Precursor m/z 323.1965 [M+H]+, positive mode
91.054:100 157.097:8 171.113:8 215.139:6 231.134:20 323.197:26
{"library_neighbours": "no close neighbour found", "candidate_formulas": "C17H26N2O4 (-0.1 ppm), C10H26N8O2S (-2.2 ppm), C12H27ClN6O2 (+2.6 ppm), C14H27FN2O5 (-3.7 ppm); 11 CHNOPSFCl formulas within 5 ppm", "formula": "C17H26N2O4", "neutral_losses": "C7H8 (toluene) to 231.134", "diagnostic_ions": "91.054 = benzyl/tropylium", "groups": "alcohol; tertiary amine; carbamate; benzene ring; piperazine", "smiles": "C1CN(CC(O)COCc2ccccc2)CCN1C(=O)OCC", "instrument": "Orbitrap ID-X", "collision_energy": "30% (normalized)"}
